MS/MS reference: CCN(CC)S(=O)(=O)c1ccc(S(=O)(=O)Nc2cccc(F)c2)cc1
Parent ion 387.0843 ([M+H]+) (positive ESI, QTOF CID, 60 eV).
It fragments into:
> 185.0643: 100
> 75.0233: 97
> 111.0488: 95
> 76.0310: 73
> 72.0815: 48
> 83.0300: 20
> 139.9940: 17
> 74.0158: 16
